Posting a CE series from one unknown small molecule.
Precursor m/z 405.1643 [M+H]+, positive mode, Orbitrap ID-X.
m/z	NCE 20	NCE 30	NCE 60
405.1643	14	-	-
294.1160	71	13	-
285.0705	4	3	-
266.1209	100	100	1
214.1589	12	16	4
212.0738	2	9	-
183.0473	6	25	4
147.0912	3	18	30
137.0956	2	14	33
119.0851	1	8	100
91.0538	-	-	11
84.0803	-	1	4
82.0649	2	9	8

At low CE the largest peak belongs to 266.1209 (C14H20NO2S+); by high CE, 119.0851 (C9H11+) is largest.
{"fragments": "294.1160 C15H20NO3S+, 266.1209 C14H20NO2S+, 183.0473 C9H11O2S+, 119.0851 C9H11+", "formula": "C21H25FN2O3S", "smiles": "Cc1cc(C)c(S(=O)(=O)N2CCCC(C(=O)Nc3ccccc3F)C2)c(C)c1"}
